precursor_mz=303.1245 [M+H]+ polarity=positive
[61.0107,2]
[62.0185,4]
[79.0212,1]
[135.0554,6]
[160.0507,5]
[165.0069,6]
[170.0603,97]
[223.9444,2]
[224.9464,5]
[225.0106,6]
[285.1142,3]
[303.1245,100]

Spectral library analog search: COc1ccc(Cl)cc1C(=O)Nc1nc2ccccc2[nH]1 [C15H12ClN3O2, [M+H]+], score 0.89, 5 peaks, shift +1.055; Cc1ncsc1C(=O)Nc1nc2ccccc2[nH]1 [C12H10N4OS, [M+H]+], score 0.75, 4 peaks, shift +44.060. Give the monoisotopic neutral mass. 302.1168. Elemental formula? C18H14N4O. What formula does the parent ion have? C18H15N4O+. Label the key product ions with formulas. 170.0603 C11H8NO+; 160.0507 C8H6N3O+. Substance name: MKI-1. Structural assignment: c1cccc2[nH]c(NC(=O)c3cccc(-n4cccc4)c3)nc12. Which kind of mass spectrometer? Orbitrap ID-X. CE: NCE 20%.
